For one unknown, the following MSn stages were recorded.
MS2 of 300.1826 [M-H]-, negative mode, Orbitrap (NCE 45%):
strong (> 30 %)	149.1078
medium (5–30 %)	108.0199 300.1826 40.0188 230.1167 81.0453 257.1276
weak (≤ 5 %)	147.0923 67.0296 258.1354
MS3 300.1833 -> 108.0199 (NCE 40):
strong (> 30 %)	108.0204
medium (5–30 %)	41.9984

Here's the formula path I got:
C16H22N5O- -(C12H20N2)-> C4H2N3O-
Formula	C16H23N5O
Smiles	CC(C)n1cc(NC(=O)c2cc(C3CCCCC3)[nH]n2)cn1
